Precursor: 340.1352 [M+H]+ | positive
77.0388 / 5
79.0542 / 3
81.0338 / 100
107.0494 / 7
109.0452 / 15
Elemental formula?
C20H18FNO3
Determine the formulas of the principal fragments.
109.0452 C7H6F+, 107.0494 C7H7O+, 81.0338 C5H5O+, 77.0388 C6H5+
Which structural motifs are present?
amide, benzene ring, furan, aryl fluoride
Identify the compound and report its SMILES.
O=C(COc1ccccc1)N(Cc1ccco1)Cc1ccccc1F
Instrument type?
Bruker timsTOF Pro 2
Which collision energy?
40 eV
CCS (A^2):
178.1
